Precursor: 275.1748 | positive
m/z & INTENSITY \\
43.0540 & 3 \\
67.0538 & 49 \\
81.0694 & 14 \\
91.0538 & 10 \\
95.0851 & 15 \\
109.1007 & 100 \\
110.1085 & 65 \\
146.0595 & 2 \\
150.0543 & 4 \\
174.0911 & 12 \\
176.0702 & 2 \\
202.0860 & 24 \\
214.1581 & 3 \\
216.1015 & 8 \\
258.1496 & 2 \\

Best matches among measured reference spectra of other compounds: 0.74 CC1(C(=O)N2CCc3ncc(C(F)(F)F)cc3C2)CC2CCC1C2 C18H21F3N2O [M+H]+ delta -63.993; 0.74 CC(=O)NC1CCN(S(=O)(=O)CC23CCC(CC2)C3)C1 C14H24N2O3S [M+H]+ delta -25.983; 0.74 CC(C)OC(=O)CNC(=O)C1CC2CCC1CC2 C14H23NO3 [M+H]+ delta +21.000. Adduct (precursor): [M+H]+. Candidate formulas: C16H22N2O2 (-2.2 ppm), C11H22F4N2O (+2.5 ppm), C9H19FN8O (+3.4 ppm), C9H22N8S (-4.7 ppm); 5 CHNOPSFCl formulas within 5 ppm. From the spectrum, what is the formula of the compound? C16H22N2O2. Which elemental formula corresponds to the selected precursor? C16H23N2O2+. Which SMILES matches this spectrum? C(#N)c1ccc(OC2C(C)(C)C(N)C2(C)C)cc1OC. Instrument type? Orbitrap ID-X. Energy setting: 30% (normalized).
